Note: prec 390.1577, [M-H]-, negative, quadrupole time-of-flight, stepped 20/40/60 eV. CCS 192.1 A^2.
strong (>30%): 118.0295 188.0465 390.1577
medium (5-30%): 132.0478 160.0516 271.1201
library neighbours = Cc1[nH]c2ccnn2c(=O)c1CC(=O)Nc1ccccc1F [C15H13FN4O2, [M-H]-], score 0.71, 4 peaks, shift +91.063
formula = C21H21N5O3
fragments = 271.1201 C14H15N4O2-; 188.0465 C9H6N3O2-; 160.0516 C8H6N3O-; 118.0295 C7H4NO-
smiles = Cc1[nH]c2ccnn2c(=O)c1CC(=O)N1CCC(Oc2cccc(C#N)c2)CC1
